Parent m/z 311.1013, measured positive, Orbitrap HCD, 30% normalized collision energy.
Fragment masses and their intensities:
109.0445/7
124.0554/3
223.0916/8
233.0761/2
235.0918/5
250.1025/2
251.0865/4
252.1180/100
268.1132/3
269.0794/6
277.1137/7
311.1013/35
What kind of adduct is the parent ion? [M+H]+
Proposed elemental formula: C18H15FN2S
Candidate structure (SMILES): Fc1ccc(C2NC(=S)NC3=C2CCc2ccccc23)cc1
